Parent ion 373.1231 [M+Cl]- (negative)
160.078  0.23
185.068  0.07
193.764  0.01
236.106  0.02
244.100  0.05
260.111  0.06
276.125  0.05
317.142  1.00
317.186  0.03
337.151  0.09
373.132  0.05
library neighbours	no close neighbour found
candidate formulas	C11H20F6N4O (-1.3 ppm), C19H19FN4O (-1.7 ppm), C16H23ClN4O2 (+8.1 ppm), C16H22F4O3 (+9.4 ppm), C22H23FS (+9.6 ppm); 49 CHNOPSFCl formulas within 10 ppm
formula	C19H19FN4O
precursor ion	C19H19ClFN4O-
fragments	337.151 C19H18FN4O-, 317.142 C19H17N4O-, 160.078 C10H10NO-
smiles	CC(C)(C(=O)Nc1cccc(Cn2cncn2)c1)c1ccccc1F
instrument	Bruker timsTOF Pro 2
collision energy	20/40/60 eV combined
ccs	260.7
